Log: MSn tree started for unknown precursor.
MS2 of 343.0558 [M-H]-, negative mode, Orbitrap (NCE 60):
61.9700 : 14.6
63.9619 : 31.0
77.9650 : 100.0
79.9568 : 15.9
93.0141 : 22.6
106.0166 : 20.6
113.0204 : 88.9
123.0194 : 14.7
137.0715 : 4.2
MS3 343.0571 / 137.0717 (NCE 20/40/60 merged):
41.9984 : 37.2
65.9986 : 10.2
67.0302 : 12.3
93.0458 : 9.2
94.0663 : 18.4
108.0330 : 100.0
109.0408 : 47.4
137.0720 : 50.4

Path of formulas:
C14H13F2N2O4S-, minus C7H4F2O3S gives C7H9N2O-
State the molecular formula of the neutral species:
C14H14F2N2O4S
Molecular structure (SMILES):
CCN1C=C(C(=O)OCc2cc(F)cc(F)c2)C(C)=NS1(=O)=O
Compound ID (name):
3,5-DIFLUOROBENZYL 2-ETHYL-5-METHYL-2H-1,2,6-THIADIAZINE-4-CARBOXYLATE 1,1-DIOXIDE
